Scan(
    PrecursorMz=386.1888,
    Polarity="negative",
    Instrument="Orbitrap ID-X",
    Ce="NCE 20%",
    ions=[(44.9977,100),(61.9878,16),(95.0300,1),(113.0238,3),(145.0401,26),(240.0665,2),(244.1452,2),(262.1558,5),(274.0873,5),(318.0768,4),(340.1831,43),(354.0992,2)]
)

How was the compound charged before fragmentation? [M+HCOO]-. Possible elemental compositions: C12H26ClF2N7 (-0.1 ppm), C20H24FN3O (+0.8 ppm), C22H28ClN (-1.3 ppm), C12H31N5O2S2 (-3.9 ppm); 15 CHNOPSFCl formulas within 5 ppm. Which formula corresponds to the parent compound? C20H24FN3O. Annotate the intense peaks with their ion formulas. 340.1831 C20H23FN3O-; 145.0401 C8H5N2O-. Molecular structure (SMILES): c1ccc2c(c1)C(=O)N(CCN(CC)CC)C(c1cccc(F)c1)N2.
